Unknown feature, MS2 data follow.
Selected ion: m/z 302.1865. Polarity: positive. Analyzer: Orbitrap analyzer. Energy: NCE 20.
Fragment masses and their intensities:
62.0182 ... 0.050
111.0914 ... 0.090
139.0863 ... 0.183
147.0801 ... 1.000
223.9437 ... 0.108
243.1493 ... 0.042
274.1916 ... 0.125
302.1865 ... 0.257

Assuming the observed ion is [M+H]+, M is 302.1865 - 1.0073 = 301.1792 Da.
10 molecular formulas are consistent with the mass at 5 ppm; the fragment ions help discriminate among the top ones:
C8H25FN7O2P +0.3 ppm, 73%
C17H23N3O2 +0.7 ppm, 90%
C10H23N9S -1.6 ppm, 9%
C14H24FN3O3 -3.1 ppm, 17%
Most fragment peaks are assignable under C17H23N3O2, so it is kept (+0.7 ppm, RDBE 8).
Identify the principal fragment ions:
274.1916 C16H24N3O+, loss of carbon monoxide (CO)
243.1493 C15H19N2O+, loss of C2H5NO
147.0801 C10H11O+, loss of C7H13N3O
139.0863 C7H11N2O+, loss of C10H13NO
111.0914 C6H11N2+, loss of C11H13NO2
The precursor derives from 4-[1-(4-Propylbenzoyl)azetidin-3-yl]piperazin-2-one (C17H23N3O2), SMILES c1(CCC)ccc(C(=O)N2CC(N3CCNC(=O)C3)C2)cc1.
